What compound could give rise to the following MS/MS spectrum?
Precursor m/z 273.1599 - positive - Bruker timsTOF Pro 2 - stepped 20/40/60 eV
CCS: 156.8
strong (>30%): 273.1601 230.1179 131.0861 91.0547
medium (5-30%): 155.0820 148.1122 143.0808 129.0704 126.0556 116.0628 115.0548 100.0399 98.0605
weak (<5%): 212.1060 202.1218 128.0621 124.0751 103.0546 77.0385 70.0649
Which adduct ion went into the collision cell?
[M+H-CH3OH]+
MolecularFormula:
C17H24N2O3
Enter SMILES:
COc1ccc(C2(C(=O)NCCNC(C)=O)CCCC2)cc1
